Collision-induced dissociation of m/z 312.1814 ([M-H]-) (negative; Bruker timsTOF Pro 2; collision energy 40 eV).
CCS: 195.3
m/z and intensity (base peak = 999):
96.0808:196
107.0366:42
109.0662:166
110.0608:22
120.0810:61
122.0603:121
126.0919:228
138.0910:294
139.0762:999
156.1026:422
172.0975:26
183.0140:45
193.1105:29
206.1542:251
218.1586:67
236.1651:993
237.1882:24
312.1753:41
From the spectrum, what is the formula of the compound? C16H27NO5
Fragment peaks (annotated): 236.1651 C14H22NO2-, 156.1026 C8H14NO2-, 139.0762 C8H11O2-
Precursor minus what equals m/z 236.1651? C2H4O3
Candidate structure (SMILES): COCC1(C(=O)O)CCN(C(=O)CCC2CCCCO2)CC1
